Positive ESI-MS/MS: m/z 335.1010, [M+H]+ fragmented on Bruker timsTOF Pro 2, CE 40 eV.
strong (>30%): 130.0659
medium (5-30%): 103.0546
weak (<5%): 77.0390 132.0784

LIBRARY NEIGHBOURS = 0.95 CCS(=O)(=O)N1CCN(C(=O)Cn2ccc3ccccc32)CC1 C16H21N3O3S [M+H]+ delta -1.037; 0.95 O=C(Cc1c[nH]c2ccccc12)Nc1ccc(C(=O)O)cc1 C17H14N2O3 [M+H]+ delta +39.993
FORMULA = C17H13F3N2O2
GROUPS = amide, benzene ring, indole, trifluoromethyl
SMILES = O=C(Cc1c[nH]c2ccccc12)Nc1ccccc1OC(F)(F)F
NAME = 2-(1H-indol-3-yl)-N-[2-(trifluoromethoxy)phenyl]acetamide
